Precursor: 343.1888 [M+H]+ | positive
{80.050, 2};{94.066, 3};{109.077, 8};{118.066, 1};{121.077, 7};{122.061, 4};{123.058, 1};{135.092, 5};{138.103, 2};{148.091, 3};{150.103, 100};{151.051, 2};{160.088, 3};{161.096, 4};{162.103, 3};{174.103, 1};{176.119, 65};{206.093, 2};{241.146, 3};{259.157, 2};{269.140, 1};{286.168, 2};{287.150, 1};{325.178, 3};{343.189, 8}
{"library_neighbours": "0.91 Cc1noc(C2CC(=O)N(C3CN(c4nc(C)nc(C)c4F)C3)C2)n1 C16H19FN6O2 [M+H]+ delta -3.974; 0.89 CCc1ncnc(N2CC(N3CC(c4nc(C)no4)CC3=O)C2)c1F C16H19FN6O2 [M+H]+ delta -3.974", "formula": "C17H22N6O2", "rdbe": "10", "smiles": "Cc1noc(C2CC(=O)N(C3CN(c4nc(C)nc(C)c4C)C3)C2)n1", "instrument": "Bruker timsTOF Pro 2", "collision_energy": "40 eV", "ccs": "187.6"}
